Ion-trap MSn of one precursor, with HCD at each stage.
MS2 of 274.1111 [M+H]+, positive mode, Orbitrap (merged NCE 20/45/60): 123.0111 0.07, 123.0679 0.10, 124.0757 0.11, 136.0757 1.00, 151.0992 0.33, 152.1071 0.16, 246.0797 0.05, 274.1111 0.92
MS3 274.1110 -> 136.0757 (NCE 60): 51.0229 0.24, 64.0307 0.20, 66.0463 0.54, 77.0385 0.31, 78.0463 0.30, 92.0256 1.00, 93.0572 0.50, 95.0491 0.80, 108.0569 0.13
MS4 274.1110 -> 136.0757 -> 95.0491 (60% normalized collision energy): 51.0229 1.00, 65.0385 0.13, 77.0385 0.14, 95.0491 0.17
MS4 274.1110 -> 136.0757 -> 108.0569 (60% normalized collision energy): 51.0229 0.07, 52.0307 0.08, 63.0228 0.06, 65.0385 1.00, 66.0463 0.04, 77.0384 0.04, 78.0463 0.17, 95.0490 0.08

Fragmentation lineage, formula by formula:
C12H20NO4S+ -(C4H10O3S)-> C8H10NO+ -(C2H3N)-> C6H7O+
C12H20NO4S+ -(C4H10O3S)-> C8H10NO+ -(CH2N)-> C7H8O+
formula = C12H19NO4S
smiles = c1c(OC)cccc1N(CC)CCCS(=O)(=O)O
